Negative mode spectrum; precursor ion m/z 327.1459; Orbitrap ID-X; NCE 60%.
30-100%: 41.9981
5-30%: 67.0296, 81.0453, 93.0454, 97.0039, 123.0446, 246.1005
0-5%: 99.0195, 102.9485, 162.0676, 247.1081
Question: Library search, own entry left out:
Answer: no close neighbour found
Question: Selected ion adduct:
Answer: [M-H]-
Question: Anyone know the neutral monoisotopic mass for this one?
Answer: 328.1535
Question: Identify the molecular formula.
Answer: C17H20N4O3
Question: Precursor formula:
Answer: C17H19N4O3-
Question: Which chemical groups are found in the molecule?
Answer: imide; methoxy; urea; benzene ring; imidazole
Question: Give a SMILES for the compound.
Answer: COc1cccc(CCCN2C(=O)NC(Cc3cnc[nH]3)C2=O)c1
